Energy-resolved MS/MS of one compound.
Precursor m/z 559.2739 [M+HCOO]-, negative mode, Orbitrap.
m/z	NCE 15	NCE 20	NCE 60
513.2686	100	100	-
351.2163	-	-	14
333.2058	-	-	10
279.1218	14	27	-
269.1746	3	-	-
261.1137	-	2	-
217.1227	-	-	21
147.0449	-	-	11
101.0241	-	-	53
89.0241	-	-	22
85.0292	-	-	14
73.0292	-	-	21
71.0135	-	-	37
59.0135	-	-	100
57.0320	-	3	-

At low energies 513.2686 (C26H41O10-) dominates the spectrum; 59.0135 (C2H3O2-) does so at high energies.
Fragments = 513.2686 C26H41O10-; 351.2163 C20H31O5-; 333.2058 C20H29O4-; 279.1218 C15H19O5-; 217.1227 C14H17O2-; 147.0449 C9H7O2-; 101.0241 C4H5O3-; 89.0241 C3H5O3-
Formula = C26H42O10
Class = Fatty acyl glycosides
Smiles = CC1(CCOC2OC(CO)C(O)C(O)C2O)CCC23OC2(C1)C(O)CC1C(C)(C(=O)O)CCCC13C
